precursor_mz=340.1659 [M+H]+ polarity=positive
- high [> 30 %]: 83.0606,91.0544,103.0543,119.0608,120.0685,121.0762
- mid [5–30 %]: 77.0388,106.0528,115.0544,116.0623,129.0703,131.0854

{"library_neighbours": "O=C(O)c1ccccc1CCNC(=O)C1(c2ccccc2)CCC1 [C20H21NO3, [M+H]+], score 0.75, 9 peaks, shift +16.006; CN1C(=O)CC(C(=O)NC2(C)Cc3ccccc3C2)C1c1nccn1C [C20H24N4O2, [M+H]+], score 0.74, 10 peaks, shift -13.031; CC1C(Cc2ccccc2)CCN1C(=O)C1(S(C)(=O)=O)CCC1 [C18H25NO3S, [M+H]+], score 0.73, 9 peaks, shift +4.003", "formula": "C19H21N3O3", "fragments": "121.0762 C7H9N2+; 119.0608 C7H7N2+; 103.0543 C8H7+; 91.0544 C7H7+; 83.0606 C4H7N2+", "diagnostic_ions": "77.0388 = phenyl", "smiles": "Cn1ccnc1C1C(C(=O)O)CC(=O)N1CC1(c2ccccc2)CC1", "instrument": "Bruker timsTOF Pro 2", "collision_energy": "60 eV", "ccs": "175.2"}
